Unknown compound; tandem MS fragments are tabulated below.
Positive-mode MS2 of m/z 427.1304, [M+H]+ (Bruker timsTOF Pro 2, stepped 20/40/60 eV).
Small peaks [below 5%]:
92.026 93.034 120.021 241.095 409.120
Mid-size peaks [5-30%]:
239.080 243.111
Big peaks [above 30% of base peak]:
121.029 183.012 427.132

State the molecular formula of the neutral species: C20H21F3N2O3S. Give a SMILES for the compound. CS(=O)(=O)c1ccc(C(=O)Nc2cc(C(F)(F)F)ccc2N2CCCCC2)cc1.
